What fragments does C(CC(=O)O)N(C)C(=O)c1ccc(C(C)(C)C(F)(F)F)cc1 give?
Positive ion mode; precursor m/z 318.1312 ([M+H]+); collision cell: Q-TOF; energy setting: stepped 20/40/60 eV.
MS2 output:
mz 91.055, h 3
mz 109.045, h 7
mz 127.036, h 6
mz 145.027, h 4
mz 147.061, h 7
mz 187.074, h 4, ion C10H10F3+
mz 215.069, h 100, ion C13H11O3+
mz 300.122, h 5, ion C15H17F3NO2+
mz 318.132, h 8, ion C15H19F3NO3+
